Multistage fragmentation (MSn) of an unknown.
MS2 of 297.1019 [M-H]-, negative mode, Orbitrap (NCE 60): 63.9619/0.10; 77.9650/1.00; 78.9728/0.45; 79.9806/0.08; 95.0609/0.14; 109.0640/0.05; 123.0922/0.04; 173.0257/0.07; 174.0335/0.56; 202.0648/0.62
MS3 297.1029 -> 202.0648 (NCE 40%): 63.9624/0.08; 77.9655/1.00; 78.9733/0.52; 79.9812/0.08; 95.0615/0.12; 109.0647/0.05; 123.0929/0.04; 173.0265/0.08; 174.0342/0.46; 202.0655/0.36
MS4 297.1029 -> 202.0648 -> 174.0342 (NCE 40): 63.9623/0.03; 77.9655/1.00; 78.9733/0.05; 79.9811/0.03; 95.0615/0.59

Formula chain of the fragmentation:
C12H17N4O3S- -(C5H5NO)-> C7H12N3O2S- -(C2H4)-> C5H8N3O2S-
- Best-fit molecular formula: C12H18N4O3S
- Enter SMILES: n1(CC)nc(C)c(S(=O)(=O)NCCc2cnoc2)c1C
